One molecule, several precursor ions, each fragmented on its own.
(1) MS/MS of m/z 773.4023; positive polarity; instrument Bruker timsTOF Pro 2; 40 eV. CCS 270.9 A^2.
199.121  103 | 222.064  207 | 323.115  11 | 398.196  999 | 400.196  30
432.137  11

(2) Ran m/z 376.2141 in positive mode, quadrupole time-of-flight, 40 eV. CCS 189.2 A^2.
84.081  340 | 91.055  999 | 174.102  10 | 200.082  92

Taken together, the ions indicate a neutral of 375.2065 from 773.4023 as [2M+Na]+; 375.2068 from 376.2141 as [M+H]+.
Formula	C22H25N5O
Fragments	from the [2M+Na]+ precursor, 398.196 C22H25N5NaO+; 222.064 C11H9N3NaO+; 199.121 C11H16N2Na+
Smiles	O=C(Nc1ccn(Cc2ccccc2)n1)N1CCCC(Nc2ccccc2)C1
